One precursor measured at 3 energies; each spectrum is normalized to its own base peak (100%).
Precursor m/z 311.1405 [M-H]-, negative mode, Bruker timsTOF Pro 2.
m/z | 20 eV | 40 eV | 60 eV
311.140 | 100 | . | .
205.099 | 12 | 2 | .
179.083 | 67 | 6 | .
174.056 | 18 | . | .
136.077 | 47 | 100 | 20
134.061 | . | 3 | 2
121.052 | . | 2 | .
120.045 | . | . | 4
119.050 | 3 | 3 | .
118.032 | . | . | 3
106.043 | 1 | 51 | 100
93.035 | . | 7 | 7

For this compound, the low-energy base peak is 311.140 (C18H19N2O3-) and the high-energy base peak is 106.043 (C7H6O-).
Question: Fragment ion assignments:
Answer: 205.099 C11H13N2O2-; 179.083 C9H11N2O2-; 174.056 C10H8NO2-; 136.077 C8H10NO-; 106.043 C7H6O-
Question: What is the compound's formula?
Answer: C18H20N2O3
Question: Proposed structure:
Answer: c1ccc(O)cc1CN(C)C(=O)NCC1Cc2ccccc2O1
Question: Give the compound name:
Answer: 3-[(2,3-dihydro-1-benzofuran-2-yl)methyl]-1-[(3-hydroxyphenyl)methyl]-1-methylurea
